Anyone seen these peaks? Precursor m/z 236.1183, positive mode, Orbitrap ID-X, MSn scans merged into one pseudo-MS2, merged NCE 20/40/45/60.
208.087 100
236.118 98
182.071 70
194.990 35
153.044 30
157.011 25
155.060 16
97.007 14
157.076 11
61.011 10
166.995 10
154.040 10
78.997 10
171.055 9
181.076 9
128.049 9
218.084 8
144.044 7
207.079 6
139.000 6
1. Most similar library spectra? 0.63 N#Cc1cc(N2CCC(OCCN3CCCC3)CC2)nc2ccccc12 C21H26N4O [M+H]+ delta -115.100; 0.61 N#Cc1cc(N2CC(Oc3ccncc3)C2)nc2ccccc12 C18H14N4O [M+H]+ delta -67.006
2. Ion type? [M+H-H2O]+
3. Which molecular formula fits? C15H15N3O
4. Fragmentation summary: 218.084 C15H10N2+; 208.087 C13H10N3+; 182.071 C11H8N3+; 181.076 C12H9N2+; 157.076 C10H9N2+; 155.060 C10H7N2+; 153.044 C10H5N2+; 128.049 C9H6N+
5. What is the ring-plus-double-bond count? 10
6. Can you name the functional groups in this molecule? alcohol, nitrile, benzene ring, pyridine, piperidine
7. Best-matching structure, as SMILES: N#Cc1cc2ccccc2nc1N1CCC(O)CC1
